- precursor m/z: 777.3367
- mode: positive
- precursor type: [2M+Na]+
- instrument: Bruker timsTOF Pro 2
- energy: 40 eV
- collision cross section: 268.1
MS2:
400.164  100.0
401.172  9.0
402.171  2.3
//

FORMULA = C22H23N3O3
